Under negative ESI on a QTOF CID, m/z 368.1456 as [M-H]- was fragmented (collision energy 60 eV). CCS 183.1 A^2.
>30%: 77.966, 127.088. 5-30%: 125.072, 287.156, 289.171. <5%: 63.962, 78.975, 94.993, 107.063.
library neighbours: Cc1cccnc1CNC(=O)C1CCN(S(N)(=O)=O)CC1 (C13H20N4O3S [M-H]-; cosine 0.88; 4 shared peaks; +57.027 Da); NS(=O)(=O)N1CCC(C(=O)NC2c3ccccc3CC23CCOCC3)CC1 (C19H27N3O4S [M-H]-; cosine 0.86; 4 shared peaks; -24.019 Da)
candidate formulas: C17H24FN3O3S (+1.7 ppm), C13H23F3N5O2P (-3.4 ppm), C11H25Cl2N9O (-8.2 ppm), C13H20FN9OS (+9.0 ppm), C13H25F5NO3P (+9.9 ppm); 75 CHNOPSFCl formulas within 10 ppm
formula: C17H24FN3O3S
fragments: 289.171 C17H22FN2O-, 287.156 C17H20FN2O-, 127.088 C6H11N2O-, 125.072 C6H9N2O-, 77.966 NO2S-
smiles: NS(=O)(=O)N1CCC(C(=O)NC2CCC(c3ccc(F)cc3)C2)CC1
